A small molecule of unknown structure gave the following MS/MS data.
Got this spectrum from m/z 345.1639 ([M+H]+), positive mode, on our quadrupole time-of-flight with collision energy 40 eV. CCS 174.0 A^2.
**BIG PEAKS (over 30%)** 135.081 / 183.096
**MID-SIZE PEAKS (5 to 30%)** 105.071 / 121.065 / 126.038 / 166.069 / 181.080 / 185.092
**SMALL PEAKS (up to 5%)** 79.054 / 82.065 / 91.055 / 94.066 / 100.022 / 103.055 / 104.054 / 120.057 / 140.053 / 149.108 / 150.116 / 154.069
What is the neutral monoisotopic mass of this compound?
344.1558
Elemental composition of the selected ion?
C19H25N2O2S+
Top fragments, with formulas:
183.096 C9H15N2S+, 181.080 C9H13N2S+, 166.069 C9H12NS+, 135.081 C9H11O+, 126.038 C6H8NS+, 121.065 C8H9O+, 105.071 C8H9+, 100.022 C4H6NS+
m/z 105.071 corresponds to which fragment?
C8H9+
Going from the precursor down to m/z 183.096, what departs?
C10H10O2
State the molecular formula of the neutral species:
C19H24N2O2S
Sum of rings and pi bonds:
9
What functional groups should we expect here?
amide, methoxy, benzene ring, piperidine, thiazole
Resolved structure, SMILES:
COc1cccc(CCC(=O)N2CCC(c3nc(C)cs3)CC2)c1
